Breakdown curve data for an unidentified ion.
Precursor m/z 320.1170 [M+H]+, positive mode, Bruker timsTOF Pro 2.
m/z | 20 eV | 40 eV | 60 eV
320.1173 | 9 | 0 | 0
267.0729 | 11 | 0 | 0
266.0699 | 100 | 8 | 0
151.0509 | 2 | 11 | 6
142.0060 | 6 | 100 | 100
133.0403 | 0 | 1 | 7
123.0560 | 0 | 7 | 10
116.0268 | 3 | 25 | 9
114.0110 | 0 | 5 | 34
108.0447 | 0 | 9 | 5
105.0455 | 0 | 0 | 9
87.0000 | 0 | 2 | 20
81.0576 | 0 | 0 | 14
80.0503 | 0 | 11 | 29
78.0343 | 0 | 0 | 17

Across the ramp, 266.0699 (C12H13ClN3O2+) is the base peak at the low end and 142.0060 (C6H5ClNO+) at the high end.
1. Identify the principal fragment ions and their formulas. 266.0699 C12H13ClN3O2+; 151.0509 C7H7N2O2+; 142.0060 C6H5ClNO+; 123.0560 C6H7N2O+; 116.0268 C5H7ClN+; 114.0110 C5H5ClN+; 81.0576 C5H7N+; 80.0503 C5H6N+
2. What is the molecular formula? C16H18ClN3O2
3. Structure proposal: Cn1cc(Cl)cc1C(=O)NCc1ccnc(OCC2CC2)c1
